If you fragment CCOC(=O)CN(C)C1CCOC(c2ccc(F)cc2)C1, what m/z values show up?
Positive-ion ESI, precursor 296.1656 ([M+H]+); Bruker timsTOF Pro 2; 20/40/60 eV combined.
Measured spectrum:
strong	144.103 [C7H14NO2+]	174.113 [C8H16NO3+]
medium	109.045 [C7H6F+]	116.071 [C5H10NO2+]	128.071 [C6H10NO2+]	135.061 [C9H8F+]	149.077 [C10H10F+]	156.103 [C8H14NO2+]	296.167 [C16H23FNO3+]
weak	70.066 [C4H8N+]	95.030 [C6H4F+]	97.046 [C6H6F+]	100.076 [C5H10NO+]	123.025 [C7H4FO+]	125.041 [C7H6FO+]	133.045 [C9H6F+]	179.087 [C11H12FO+]	252.140 [C14H19FNO2+]
